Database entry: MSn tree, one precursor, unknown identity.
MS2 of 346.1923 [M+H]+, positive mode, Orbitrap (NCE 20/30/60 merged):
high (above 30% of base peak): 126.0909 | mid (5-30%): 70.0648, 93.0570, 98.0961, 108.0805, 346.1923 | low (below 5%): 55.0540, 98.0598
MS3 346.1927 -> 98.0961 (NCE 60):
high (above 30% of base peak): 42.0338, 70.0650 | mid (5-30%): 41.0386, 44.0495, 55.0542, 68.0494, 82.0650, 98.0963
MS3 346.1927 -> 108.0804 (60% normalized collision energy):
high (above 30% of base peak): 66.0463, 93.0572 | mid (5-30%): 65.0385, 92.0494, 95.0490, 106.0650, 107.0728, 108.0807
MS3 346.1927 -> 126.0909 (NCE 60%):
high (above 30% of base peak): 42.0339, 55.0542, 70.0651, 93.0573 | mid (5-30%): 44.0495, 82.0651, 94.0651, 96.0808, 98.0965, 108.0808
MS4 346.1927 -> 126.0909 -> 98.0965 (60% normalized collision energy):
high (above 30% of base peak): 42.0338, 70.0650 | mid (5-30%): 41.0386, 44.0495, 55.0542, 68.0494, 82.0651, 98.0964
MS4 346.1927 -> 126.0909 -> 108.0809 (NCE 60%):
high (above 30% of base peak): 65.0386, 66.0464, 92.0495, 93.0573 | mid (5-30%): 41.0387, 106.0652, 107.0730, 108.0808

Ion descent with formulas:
C19H25FN3O2+ -(C13H13FN2O2)-> C6H12N+
C19H25FN3O2+ -(C12H15FN2O2)-> C7H10N+
C19H25FN3O2+ -(C12H13FN2O)-> C7H12NO+ -(CO)-> C6H12N+
C19H25FN3O2+ -(C12H13FN2O)-> C7H12NO+ -(H2O)-> C7H10N+
{"formula": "C19H24FN3O2", "smiles": "CN1CCC(C(=O)N2CCCC(c3nc4ccc(F)cc4o3)C2)CC1"}
